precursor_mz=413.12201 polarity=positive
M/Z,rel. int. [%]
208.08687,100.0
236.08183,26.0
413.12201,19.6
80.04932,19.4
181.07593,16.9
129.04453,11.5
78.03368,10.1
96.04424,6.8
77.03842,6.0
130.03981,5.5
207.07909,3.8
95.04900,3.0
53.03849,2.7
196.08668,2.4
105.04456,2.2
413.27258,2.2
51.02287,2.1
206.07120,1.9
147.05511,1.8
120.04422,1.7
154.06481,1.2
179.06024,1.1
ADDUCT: [M+H]+
FORMULA: C21H15F3N4O2
GROUPS: amide; benzene ring; pyridine; imidazole; trifluoromethyl
SMILES: O=C(Cn1c(-c2ccccn2)nc2ccccc21)Nc1ccc(OC(F)(F)F)cc1
INSTRUMENT: Orbitrap ID-X, MSn scans merged into one pseudo-MS2
COLLISION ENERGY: merged NCE 20/30/40/60
